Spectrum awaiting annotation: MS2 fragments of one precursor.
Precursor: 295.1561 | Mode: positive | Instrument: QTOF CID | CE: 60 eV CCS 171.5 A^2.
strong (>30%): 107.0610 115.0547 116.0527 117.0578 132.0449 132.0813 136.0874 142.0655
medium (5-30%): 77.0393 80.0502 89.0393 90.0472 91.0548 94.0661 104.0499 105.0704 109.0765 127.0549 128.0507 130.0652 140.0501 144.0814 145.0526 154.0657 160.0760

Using [M+H]+, the arithmetic 295.1561 - 1.0073 gives 294.1488 Da for M.
We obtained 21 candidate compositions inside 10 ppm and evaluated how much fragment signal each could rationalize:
C14H19FN4O2 -1.3 ppm, 82%
C17H18N4O +2.6 ppm, 84%
C15H23N2O2P -3.0 ppm, 81%
C10H15FN10 +7.8 ppm, 72%
C14H22N4OS -8.9 ppm, 79%
Parsimony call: C17H18N4O (+2.6 ppm, RDBE 11) beats C14H19FN4O2, which covers the fragments equally but needs more heteroatom kinds.
Consistent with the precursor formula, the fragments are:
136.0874 C7H10N3+, loss of C10H9NO
132.0813 C9H10N+, loss of C8H9N3O
132.0449 C8H6NO+, loss of C9H13N3
117.0578 C8H7N+, loss of C9H12N3O
115.0547 C9H7+, loss of C8H12N4O
Interpreted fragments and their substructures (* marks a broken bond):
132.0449 *C1(*)C(=O)Nc2ccccc21
Record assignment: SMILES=Cc1cnc(N2CCC3(C2)C(=O)Nc2ccccc23)nc1C; formula=C17H18N4O
